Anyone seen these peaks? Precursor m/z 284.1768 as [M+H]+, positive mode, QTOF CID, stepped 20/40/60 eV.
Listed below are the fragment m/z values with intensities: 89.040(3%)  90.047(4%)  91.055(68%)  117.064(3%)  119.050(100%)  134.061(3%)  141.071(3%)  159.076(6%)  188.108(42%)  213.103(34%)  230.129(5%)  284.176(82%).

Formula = C17H21N3O
Smiles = Cc1cc(C)n(Cc2cccc(C(=O)NCC3CC3)c2)n1
